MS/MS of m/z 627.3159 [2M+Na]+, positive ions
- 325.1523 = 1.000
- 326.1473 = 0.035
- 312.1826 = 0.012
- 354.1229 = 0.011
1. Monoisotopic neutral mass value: 302.1630
2. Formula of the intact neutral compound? C17H22N2O3
3. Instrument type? Bruker timsTOF Pro 2
4. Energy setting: 40 eV
5. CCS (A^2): 248.5
